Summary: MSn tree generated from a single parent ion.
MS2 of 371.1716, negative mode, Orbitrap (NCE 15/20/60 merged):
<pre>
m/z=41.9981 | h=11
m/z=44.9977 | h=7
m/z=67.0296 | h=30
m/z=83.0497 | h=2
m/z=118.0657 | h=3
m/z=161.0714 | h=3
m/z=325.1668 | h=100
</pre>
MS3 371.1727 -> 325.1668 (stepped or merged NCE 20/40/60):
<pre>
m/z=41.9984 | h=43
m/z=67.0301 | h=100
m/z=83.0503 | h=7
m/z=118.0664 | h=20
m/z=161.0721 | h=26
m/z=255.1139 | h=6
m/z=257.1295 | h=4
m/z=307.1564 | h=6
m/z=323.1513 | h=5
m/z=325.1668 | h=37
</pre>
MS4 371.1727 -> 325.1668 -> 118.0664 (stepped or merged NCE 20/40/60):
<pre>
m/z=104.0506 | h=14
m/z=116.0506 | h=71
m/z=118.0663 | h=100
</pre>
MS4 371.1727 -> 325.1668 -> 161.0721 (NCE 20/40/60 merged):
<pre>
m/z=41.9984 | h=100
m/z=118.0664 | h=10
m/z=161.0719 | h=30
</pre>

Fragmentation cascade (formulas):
C19H23N4O4- -(CH2O2)-> C18H21N4O2- -(C10H13N3O2)-> C8H8N-
C19H23N4O4- -(CH2O2)-> C18H21N4O2- -(C9H12N2O)-> C9H9N2O-
What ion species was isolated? [M+HCOO]-. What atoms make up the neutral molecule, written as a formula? C18H22N4O2. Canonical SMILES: C1(NC(=O)c2ccnc3c2CCC3)CC(Cn2cccn2)CC1O.
